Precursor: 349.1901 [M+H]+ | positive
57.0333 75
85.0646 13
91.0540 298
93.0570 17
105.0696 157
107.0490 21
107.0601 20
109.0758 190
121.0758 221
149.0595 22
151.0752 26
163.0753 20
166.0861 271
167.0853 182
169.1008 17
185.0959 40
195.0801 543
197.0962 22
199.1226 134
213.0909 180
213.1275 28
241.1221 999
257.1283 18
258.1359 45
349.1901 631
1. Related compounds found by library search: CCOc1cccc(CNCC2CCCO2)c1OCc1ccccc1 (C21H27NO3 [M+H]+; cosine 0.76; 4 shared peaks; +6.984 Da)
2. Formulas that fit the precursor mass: C17H25ClN6 (-0.3 ppm), C22H24N2O2 (-2.7 ppm), C15H24N8S (-4.7 ppm); 20 CHNOPSFCl formulas within 5 ppm
3. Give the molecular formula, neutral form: C22H24N2O2
4. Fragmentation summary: 241.1221 C16H17O2+, 195.0801 C14H11O+, 166.0861 C9H12NO2+, 121.0758 C7H9N2+, 91.0540 C7H7+
5. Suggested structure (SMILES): c1cccnc1CNCc1cccc(OCC)c1OCc1ccccc1
6. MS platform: Orbitrap ID-X
7. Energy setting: NCE 20
